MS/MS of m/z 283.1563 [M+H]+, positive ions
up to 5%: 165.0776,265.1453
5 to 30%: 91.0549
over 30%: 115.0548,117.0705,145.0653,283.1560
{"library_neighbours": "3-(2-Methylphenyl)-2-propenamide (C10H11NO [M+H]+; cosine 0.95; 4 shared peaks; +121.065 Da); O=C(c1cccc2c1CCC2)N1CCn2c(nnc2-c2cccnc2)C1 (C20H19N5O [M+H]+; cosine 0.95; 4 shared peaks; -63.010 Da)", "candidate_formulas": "C13H19FN4O2 (-0.6 ppm), C15H23ClN2O (-3.1 ppm), C16H18N4O (+3.4 ppm); 20 CHNOPSFCl formulas within 10 ppm", "formula": "C16H18N4O", "fragments": "145.0653 C10H9O+; 117.0705 C9H9+; 115.0548 C9H7+", "rdbe": "10", "smiles": "Cn1c(NC(=O)c2cccc3c2CCC3)nnc1C1CC1", "instrument": "Bruker timsTOF Pro 2", "collision_energy": "20/40/60 eV combined"}
